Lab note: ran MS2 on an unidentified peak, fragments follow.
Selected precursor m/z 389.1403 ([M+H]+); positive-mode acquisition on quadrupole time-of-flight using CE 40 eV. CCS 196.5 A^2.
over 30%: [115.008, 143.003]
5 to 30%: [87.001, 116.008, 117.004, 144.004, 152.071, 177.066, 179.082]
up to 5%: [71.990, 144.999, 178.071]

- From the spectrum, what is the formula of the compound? C17H20N6O3S
- Suggested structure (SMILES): COc1ccc(-c2noc(CSc3nnnn3C3CCCC3)n2)cc1OC
